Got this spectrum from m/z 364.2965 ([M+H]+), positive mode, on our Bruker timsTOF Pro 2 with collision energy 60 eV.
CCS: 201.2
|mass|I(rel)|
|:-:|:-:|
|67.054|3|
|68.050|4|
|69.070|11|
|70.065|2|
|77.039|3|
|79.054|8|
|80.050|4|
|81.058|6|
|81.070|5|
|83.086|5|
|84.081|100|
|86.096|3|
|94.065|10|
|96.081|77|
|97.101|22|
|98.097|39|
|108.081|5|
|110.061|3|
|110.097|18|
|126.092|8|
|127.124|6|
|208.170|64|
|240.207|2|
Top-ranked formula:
C21H37N3O2
Structure, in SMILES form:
CC1CN(C(=O)CC2CCCCC2)CC1CNCC(=O)NCC1CCC1
